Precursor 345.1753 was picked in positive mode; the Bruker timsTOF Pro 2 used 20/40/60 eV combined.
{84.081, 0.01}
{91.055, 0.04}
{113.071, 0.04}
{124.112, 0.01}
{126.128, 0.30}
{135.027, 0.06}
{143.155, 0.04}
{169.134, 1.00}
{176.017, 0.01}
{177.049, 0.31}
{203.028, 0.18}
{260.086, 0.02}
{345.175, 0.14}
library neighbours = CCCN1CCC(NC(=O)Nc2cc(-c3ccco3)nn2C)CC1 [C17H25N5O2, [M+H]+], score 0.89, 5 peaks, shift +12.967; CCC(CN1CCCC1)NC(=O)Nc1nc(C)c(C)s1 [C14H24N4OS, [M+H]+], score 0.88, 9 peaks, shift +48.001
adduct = [M+H]+
formula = C18H24N4OS
fragments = 203.028 C10H7N2OS+; 177.049 C9H9N2S+; 169.134 C9H17N2O+; 126.128 C8H16N+; 113.071 C5H9N2O+
groups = tertiary amine, urea, benzene ring, piperidine, thiazole
smiles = CC(CN1CCCCC1)NC(=O)Nc1nc(-c2ccccc2)cs1
